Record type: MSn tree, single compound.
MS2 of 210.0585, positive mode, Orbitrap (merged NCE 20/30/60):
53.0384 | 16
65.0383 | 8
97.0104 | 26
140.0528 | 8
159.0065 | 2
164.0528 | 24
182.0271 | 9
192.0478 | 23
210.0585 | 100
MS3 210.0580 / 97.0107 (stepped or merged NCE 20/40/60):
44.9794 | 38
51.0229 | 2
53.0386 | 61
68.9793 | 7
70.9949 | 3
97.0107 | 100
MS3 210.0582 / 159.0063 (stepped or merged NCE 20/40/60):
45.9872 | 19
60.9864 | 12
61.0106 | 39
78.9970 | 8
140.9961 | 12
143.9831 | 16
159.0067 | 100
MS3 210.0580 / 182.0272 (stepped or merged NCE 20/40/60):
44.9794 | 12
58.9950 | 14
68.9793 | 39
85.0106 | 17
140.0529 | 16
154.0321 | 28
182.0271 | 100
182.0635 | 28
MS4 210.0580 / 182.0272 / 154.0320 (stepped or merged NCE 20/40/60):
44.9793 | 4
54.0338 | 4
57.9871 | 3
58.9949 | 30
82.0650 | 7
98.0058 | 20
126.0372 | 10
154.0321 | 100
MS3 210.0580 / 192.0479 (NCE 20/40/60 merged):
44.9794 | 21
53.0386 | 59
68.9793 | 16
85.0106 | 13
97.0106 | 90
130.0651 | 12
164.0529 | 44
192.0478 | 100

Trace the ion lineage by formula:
C10H12NO2S+, minus C2H4 gives C8H8NO2S+, minus CO gives C7H8NOS+
C10H12NO2S+, minus H2O gives C10H10NOS+
1. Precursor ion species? [M+H]+
2. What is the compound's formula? C10H11NO2S
3. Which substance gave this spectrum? dicyclopropyl-1,3-thiazole-5-carboxylic acid
4. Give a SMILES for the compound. O=C(O)c1sc(C2CC2)nc1C1CC1
